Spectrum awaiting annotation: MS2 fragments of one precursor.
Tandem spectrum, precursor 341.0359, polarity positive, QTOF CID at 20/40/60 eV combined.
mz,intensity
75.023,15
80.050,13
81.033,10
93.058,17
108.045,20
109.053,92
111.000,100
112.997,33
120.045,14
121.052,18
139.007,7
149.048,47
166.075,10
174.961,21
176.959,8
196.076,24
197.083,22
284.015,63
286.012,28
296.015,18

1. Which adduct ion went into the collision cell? [M+H]+
2. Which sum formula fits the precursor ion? C14H14ClN2O4S+
3. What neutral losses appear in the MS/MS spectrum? CH3NO (formamide (or NH3 + CO)) to 296.015
4. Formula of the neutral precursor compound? C14H13ClN2O4S
5. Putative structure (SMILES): O(CC(N)=O)c1cccc(NS(=O)(=O)c2ccc(Cl)cc2)c1
